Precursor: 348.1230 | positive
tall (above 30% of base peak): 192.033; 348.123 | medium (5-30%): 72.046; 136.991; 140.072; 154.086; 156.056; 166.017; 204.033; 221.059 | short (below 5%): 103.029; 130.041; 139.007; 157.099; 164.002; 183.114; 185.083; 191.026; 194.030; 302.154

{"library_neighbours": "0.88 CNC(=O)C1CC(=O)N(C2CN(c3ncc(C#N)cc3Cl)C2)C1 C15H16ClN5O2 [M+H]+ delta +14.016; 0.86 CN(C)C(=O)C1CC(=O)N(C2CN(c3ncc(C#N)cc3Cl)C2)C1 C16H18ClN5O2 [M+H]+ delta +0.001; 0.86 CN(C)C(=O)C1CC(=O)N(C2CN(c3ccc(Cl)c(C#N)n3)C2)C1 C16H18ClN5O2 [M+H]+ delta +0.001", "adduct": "[M+H]+", "formula": "C16H18ClN5O2", "smiles": "CN(C)C(=O)C1CC(=O)N(C2CN(c3nccc(C#N)c3Cl)C2)C1", "instrument": "Bruker timsTOF Pro 2", "collision_energy": "stepped 20/40/60 eV", "ccs": "179.6"}
